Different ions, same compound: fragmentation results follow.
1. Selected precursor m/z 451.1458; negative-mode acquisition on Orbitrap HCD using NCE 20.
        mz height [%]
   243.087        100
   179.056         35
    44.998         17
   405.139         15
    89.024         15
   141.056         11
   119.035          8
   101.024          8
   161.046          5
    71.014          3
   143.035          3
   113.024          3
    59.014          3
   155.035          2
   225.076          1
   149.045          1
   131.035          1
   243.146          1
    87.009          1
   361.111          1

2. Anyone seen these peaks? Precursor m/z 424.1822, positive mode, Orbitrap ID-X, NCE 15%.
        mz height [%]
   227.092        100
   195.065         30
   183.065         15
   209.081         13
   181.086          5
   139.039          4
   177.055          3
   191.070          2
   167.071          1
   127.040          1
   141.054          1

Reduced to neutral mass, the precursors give 406.1476 from 451.1458 as [M+HCOO]-; 406.1484 from 424.1822 as [M+NH4]+.
Formula	C17H26O11
Fragments	from the [M+NH4]+ precursor, 227.092 C11H15O5+, 209.081 C11H13O4+, 195.065 C10H11O4+, 183.065 C9H11O4+, 181.086 C10H13O3+
Smiles	COC(=O)C1=COC(OC2OC(CO)C(O)C(O)C2O)C2C(C)OC(O)CC12
Name	Morroniside
